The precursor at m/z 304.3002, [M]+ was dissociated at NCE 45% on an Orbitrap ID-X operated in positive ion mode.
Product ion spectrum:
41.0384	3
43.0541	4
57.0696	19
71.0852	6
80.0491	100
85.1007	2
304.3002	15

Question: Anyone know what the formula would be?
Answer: C21H38N+
Question: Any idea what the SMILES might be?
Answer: CCCCCCCCCCCCCCCC[n+]1ccccc1
Question: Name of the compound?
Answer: Cetylpyridinium
